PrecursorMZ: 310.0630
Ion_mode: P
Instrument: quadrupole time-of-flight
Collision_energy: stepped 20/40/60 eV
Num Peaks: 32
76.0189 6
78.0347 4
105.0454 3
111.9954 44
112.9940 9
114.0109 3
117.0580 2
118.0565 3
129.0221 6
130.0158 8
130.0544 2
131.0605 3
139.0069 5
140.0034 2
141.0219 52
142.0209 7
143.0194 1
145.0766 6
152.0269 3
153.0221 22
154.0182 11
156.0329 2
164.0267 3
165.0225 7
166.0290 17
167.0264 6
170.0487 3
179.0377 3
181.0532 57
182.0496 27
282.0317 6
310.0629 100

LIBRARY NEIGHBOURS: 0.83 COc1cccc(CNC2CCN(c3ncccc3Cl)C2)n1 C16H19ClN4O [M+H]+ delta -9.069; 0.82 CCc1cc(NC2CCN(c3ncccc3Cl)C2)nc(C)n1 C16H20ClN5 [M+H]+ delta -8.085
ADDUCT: [M+H]+
FORMULA: C13H13Cl2N5
GROUPS: pyridine; pyrrolidine; pyrimidine; aryl chloride
SMILES: Clc1cnc(NC2CCN(c3ncccc3Cl)C2)nc1
NAME: 5-chloro-N-[1-(3-chloropyridin-2-yl)pyrrolidin-3-yl]pyrimidin-2-amine
